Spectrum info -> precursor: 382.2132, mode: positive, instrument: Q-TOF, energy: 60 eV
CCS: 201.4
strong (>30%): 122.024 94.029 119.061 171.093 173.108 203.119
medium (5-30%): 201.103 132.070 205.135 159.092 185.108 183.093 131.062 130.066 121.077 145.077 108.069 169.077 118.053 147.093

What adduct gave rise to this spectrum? [M+H]+
Monoisotopic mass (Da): 381.2052
Proposed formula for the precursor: C22H28N3O3+
Identify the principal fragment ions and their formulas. 122.024 C6H4NO2+; 119.061 C7H7N2+; 94.029 C5H4NO+
Which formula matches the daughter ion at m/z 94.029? C5H4NO+
Neutral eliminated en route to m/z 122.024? C16H24N2O
Chemical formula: C22H27N3O3
RDBE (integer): 11
Substructure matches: amide; alcohol; aniline nitrogen; benzene ring; pyridine; piperidine
Which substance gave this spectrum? 2-cyclobutoxy-N-{2-[4-(hydroxymethyl)piperidin-1-yl]phenyl}pyridine-4-carboxamide
Predicted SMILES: c1cc(C(=O)Nc2ccccc2N2CCC(CO)CC2)cc(OC2CCC2)n1
